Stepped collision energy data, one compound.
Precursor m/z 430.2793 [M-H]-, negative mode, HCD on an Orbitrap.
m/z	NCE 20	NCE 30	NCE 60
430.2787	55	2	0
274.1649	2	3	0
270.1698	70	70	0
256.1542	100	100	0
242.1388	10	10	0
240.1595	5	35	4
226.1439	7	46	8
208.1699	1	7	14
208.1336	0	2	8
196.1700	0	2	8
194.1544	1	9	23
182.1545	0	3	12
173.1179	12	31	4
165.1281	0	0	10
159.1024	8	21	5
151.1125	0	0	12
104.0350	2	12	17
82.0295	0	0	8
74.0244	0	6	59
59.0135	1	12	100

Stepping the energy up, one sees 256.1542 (C13H22NO4-) lose its lead to 59.0135 (C2H3O2-).
fragments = 270.1698 C14H24NO4-, 256.1542 C13H22NO4-, 242.1388 C12H20NO4-, 240.1595 C13H22NO3-, 226.1439 C12H20NO3-, 208.1699 C13H22NO-, 194.1544 C12H20NO-, 182.1545 C11H20NO-
formula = C22H41NO7
smiles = CCC(C)CCC(O)CC(=O)OC(CCCCC(C)C)CC(=O)NC(CO)C(=O)O
